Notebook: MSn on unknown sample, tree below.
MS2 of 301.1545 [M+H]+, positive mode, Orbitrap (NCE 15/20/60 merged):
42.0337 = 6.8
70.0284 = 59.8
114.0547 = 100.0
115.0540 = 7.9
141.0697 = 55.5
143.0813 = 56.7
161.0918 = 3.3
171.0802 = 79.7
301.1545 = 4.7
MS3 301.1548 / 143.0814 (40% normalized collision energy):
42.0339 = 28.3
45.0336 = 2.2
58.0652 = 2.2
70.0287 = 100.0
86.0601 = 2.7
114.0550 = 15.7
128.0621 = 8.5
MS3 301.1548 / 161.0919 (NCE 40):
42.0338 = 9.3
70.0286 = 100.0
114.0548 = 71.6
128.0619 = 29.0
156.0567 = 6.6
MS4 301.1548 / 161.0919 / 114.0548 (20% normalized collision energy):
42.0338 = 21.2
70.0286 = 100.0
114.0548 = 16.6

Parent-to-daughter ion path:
C17H21N2O3+, minus C11H10O gives C6H11N2O2+
Write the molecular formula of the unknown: C17H20N2O3
Structure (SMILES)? COc1ccc2ccccc2c1CNC(=O)N1CCOCC1
Any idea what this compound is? N-[(2-methoxynaphthalen-1-yl)methyl]morpholine-4-carboxamide
